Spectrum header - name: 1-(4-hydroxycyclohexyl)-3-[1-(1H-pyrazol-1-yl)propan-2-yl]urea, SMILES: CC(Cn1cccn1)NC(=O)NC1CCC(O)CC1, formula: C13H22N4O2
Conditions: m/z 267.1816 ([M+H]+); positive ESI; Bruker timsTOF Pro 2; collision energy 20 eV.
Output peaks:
s, above 30% of base peak: 126.103 [C6H12N3+],152.083 [C7H10N3O+]. m, 5-30%: 109.077 [C6H9N2+],116.108 [C6H14NO+],199.145 [C10H19N2O2+]. w, below 5%: 81.071 [C6H9+],101.071 [C4H9N2O+].
Collision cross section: 167.8
